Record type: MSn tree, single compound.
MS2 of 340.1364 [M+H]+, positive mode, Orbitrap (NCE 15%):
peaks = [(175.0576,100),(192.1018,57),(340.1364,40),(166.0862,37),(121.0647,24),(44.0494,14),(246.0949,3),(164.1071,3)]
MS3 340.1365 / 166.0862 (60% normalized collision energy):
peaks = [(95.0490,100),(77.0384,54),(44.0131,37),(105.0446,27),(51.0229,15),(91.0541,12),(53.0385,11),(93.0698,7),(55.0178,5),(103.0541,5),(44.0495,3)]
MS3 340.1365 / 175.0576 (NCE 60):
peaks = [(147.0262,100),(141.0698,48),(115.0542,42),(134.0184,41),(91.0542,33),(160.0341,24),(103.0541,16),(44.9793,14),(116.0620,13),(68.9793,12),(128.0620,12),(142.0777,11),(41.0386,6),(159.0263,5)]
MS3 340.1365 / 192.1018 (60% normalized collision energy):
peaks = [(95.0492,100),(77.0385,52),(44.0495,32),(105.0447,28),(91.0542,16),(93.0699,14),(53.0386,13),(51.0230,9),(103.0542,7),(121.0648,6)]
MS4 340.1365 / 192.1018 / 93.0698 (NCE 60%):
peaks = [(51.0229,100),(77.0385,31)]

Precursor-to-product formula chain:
C20H22NO2S+, minus C11H10S gives C9H12NO2+
C20H22NO2S+, minus C9H11NO2 gives C11H11S+
C20H22NO2S+, minus C9H8S gives C11H14NO2+, minus C4H5NO2 gives C7H9+
{"formula": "C20H21NO2S", "smiles": "c12ccccc1scc2CC(C)NC(=O)C(C)Oc1ccccc1"}
